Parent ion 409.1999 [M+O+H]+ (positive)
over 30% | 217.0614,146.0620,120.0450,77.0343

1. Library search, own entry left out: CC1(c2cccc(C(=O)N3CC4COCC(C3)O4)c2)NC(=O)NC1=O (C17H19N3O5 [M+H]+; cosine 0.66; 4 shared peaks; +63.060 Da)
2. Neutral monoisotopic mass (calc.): 392.1961
3. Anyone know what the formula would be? C21H24N6O2
4. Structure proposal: Cc1ccc(N2CCCC(NC(=O)c3ccc(-n4c(C)c[nH]c4=O)cc3)C2)nn1
5. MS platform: Bruker timsTOF Pro 2
6. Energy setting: 60 eV
7. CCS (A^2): 206.6
